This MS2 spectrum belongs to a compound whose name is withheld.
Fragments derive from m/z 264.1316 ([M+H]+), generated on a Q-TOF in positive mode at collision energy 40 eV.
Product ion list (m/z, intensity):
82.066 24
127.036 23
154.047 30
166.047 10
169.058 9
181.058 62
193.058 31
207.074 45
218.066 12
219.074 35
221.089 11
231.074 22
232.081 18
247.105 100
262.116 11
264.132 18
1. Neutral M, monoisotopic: 263.1234
2. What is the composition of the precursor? C14H16F2N3+
3. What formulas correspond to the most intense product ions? 247.105 C14H13F2N2+, 232.081 C13H10F2N2+, 231.074 C13H9F2N2+, 219.074 C12H9F2N2+, 207.074 C11H9F2N2+, 193.058 C10H7F2N2+, 181.058 C9H7F2N2+, 82.066 C5H8N+
4. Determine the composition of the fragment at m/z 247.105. C14H13F2N2+
5. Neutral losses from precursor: H3N (ammonia) to 247.105
6. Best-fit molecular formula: C14H15F2N3
7. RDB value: 8
8. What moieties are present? secondary amine, benzene ring, piperidine, imidazole, aryl fluoride
9. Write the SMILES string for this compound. Fc1ccc(-c2cnc(C3CCNCC3)[nH]2)cc1F
